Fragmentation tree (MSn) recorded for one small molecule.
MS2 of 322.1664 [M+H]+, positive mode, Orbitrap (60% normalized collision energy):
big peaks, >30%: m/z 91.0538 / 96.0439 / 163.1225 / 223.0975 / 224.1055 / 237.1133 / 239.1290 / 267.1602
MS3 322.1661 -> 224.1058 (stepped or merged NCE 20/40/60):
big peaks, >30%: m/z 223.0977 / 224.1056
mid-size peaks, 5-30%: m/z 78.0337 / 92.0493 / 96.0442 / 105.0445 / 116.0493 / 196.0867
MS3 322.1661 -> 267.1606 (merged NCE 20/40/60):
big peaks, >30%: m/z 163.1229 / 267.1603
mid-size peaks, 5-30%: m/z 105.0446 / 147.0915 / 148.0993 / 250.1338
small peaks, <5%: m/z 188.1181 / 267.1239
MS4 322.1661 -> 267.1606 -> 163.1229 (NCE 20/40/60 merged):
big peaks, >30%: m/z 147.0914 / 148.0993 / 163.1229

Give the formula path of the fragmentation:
C18H20N5O+ -(C2HNO)-> C16H19N4+
Empirical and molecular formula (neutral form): C18H19N5O. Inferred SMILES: n1c(C(=O)NC2CC2)cc(C(C)C)n2nc(-c3ccccn3)cc12. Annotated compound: N-CYCLOPROPYL-7-(PROPAN-2-YL)-2-(PYRIDIN-2-YL)PYRAZOLO[1,5-A]PYRIMIDINE-5-CARBOXAMIDE.
